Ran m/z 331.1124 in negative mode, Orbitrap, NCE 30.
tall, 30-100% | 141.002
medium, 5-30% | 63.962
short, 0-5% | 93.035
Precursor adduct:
[M-H]-
Monoisotopic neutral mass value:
332.1195
Formulas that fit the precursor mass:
C15H14F2N6O (-0.1 ppm), C9H22ClFN6O2S (-0.2 ppm), C8H22FN6O3PS (+0.3 ppm), C17H20N2O3S (+0.6 ppm), C14H18F6O2 (-4.3 ppm); 38 CHNOPSFCl formulas within 5 ppm
What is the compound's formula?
C17H20N2O3S
Fragment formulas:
141.002 C6H5O2S-, 63.962 O2S-
What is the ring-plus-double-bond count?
9
Which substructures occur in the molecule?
sulfonamide, benzene ring
Structure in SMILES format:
CCCCOc1ccc(C=NNS(=O)(=O)c2ccccc2)cc1
